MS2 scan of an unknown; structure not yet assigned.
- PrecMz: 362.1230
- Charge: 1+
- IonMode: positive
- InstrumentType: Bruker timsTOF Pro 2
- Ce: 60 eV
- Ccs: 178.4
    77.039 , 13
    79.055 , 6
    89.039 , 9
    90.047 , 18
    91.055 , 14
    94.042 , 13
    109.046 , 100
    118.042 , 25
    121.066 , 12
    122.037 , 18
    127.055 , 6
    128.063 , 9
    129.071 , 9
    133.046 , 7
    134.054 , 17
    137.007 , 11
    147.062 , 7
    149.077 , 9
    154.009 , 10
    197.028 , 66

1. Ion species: [M+H]+
2. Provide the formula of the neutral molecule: C19H20FNO3S
3. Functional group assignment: amide; benzene ring; pyrrolidine; aryl fluoride
4. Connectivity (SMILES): c1cc(C(=O)N2CCCC2c2cccc(F)c2)cc(S(C)(=O)=O)c1C
